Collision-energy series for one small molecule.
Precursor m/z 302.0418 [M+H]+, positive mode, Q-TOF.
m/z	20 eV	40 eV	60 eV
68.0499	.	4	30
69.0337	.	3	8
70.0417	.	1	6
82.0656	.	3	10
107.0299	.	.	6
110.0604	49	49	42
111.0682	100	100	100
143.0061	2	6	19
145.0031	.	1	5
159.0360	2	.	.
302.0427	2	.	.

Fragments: 143.0061 C7H5ClF+, 111.0682 C6H9NO+, 110.0604 C6H8NO+, 82.0656 C5H8N+, 68.0499 C4H6N+
Formula: C13H13ClFNO2S
Smiles: Cc1oc(CS(=O)Cc2ccc(F)cc2Cl)nc1C
Name: 2-{[(2-chloro-4-fluorophenyl)methanesulfinyl]methyl}-4,5-dimethyl-1,3-oxazole
